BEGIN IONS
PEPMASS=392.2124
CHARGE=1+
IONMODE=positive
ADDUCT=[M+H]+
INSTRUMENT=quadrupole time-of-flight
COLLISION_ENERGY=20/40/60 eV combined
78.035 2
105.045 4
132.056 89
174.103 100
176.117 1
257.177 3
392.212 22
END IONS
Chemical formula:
C19H29N5O2S
Structure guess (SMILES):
CC(C)n1ncc2cc(CN3CCC(N4CCS(=O)(=O)CC4)CC3)cnc21
